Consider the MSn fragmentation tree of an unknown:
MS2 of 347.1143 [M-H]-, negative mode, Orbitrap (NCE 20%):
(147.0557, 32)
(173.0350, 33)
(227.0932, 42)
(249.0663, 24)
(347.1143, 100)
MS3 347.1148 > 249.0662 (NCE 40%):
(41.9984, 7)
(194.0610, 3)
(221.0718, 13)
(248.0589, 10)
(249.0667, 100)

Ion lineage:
C19H15N4O3- -(C4H6N2O)-> C15H9N2O2-
{"formula": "C19H16N4O3", "smiles": "Cn1cc(Oc2ccccc2C(=O)Nc2ccc3c(c2)CC(=O)N3)cn1"}
